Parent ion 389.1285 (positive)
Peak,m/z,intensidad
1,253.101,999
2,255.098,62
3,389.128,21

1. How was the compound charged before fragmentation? [M+H]+
2. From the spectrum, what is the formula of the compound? C18H20N4O4S
3. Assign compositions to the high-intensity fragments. 253.101 C12H17N2O2S+
4. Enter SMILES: S(=O)(=O)(c1ccc(C)cc1)N1CCN(Cc2nc(-c3ccco3)no2)CC1
5. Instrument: Bruker timsTOF Pro 2
6. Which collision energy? 20 eV
7. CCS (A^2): 194.3
